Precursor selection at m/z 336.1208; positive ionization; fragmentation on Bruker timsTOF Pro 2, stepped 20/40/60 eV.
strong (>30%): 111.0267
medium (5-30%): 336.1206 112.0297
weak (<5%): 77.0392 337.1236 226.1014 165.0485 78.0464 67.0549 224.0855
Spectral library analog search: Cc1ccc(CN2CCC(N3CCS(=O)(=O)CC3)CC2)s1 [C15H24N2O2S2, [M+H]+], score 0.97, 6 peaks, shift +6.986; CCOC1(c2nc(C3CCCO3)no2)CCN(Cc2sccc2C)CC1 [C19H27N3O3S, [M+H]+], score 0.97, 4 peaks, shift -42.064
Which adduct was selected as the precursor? [M+H]+
Neutral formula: C16H21N3OS2
Translate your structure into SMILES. CC(=O)NC1(c2nc(C)cs2)CCN(Cc2sccc2C)C1
